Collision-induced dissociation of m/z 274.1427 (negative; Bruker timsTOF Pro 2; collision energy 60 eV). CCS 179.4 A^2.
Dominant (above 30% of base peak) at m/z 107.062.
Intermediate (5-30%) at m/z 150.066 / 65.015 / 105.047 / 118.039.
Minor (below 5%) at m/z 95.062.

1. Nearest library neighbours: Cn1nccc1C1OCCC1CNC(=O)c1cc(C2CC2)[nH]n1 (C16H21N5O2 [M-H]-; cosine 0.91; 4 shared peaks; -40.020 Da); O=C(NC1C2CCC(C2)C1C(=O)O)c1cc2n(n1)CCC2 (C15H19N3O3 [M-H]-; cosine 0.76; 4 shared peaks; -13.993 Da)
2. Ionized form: [M-H]-
3. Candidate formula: C12H17N7O
4. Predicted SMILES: CCCC(NC(=O)c1cn2c(n1)CCC2)c1nnn[nH]1
5. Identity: N-[1-(1H-1,2,3,4-tetrazol-5-yl)butyl]-5H,6H,7H-pyrrolo[1,2-a]imidazole-2-carboxamide
